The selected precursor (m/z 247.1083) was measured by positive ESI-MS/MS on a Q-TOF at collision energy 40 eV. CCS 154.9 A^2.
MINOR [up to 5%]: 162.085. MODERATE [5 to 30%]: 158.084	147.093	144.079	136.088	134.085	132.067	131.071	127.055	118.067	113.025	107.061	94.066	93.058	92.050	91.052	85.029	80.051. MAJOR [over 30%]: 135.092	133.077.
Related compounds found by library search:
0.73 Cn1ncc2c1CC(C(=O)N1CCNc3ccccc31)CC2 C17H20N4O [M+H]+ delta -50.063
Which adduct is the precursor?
[M+H]+
Enter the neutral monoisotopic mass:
246.1004
Possible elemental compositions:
C8H17F3N2OS (-1.4 ppm), C13H14N2O3 (+2.4 ppm), C11H16F2N2S (+3.2 ppm), C7H16F2N2O5 (-6.9 ppm); 16 CHNOPSFCl formulas within 10 ppm
What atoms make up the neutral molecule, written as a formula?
C13H14N2O3
What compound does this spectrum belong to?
rac-(1R,2R)-2-(1,2,3,4-tetrahydroquinoxaline-1-carbonyl)cyclopropane-1-carboxylic acid
Candidate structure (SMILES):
O=C(O)C1CC1C(=O)N1CCNc2ccccc21
